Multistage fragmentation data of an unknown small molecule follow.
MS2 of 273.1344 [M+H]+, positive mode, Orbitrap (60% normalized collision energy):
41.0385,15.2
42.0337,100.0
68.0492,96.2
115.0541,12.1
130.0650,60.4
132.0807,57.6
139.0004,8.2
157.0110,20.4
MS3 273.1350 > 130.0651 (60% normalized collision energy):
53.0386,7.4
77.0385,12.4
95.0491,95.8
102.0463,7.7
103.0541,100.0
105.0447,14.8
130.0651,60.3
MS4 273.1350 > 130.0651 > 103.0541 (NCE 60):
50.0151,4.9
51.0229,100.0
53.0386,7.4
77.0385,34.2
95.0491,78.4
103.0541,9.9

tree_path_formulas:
C14H17N4O2+ -(C5H9N3O2)-> C9H8N+ -(CHN)-> C8H7+
1. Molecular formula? C14H16N4O2
2. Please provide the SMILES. c12ccccc1CC(C(=O)O)N(Cc1cn(C)nn1)C2
3. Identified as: 2-[(1-methyl-1H-1,2,3-triazol-4-yl)methyl]-1,2,3,4-tetrahydroisoquinoline-3-carboxylic acid
